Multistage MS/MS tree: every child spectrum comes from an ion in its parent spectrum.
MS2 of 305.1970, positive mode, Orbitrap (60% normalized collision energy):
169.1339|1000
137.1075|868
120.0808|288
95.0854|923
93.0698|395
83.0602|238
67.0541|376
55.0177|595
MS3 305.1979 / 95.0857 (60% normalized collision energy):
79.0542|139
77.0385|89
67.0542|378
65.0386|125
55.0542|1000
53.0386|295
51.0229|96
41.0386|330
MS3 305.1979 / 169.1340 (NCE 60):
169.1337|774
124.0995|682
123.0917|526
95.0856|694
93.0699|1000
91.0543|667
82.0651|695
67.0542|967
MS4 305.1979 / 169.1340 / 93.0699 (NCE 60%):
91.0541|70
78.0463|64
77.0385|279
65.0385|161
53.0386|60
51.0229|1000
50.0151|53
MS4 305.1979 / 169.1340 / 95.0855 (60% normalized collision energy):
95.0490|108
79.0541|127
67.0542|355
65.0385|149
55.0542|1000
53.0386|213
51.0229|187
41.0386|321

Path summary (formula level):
C16H25N4O2+, minus C9H14N4O2 gives C7H11+
C16H25N4O2+, minus C7H8N2O gives C9H17N2O+, minus C2H8N2O gives C7H9+
C16H25N4O2+, minus C7H8N2O gives C9H17N2O+, minus C2H6N2O gives C7H11+
- Precursor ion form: [M+H]+
- Top-ranked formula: C16H24N4O2
- Connectivity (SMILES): C1CCCC(COC)(c2noc(CCn3cc(C)cn3)n2)C1
